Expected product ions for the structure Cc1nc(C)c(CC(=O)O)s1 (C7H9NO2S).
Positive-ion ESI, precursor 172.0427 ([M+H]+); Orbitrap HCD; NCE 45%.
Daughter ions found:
- minor [below 5%]: 113.0053 154.0318
- moderate [5-30%]: 70.9946 85.0103 86.0181 126.0369 172.0427
- major [above 30% of base peak]: 127.0447
